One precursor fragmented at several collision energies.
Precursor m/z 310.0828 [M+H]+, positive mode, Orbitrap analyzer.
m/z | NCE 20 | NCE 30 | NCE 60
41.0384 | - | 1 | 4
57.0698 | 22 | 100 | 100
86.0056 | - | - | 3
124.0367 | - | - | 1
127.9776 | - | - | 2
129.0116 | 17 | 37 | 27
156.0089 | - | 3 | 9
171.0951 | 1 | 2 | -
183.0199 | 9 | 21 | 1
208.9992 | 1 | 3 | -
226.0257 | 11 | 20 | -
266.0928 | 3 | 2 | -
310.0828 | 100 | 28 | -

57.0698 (C4H9+) becomes the base peak at high energy, while 310.0828 (C11H15F3N3O2S+) holds that role at low energy.
Q: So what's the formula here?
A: C11H14F3N3O2S
Q: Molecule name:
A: 2,2-dimethyl-N-[5-oxo-6-(trifluoromethyl)-2,3,5,6-tetrahydroimidazo[2,1-b][1,3]thiazol-6-yl]propanamide
Q: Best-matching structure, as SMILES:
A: CC(C)(C)C(=O)NC1(C(F)(F)F)N=C2SCCN2C1=O
